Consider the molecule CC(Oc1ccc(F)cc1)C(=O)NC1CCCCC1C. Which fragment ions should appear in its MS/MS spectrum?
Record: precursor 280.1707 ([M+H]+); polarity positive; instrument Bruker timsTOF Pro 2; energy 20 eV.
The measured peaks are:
74.0605 = 0.10; 97.1016 = 0.24; 139.0560 = 1.00; 140.1440 = 0.25; 168.1384 = 0.05; 169.1464 = 0.13; 184.0774 = 0.56; 280.1713 = 0.58
CCS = 169.1
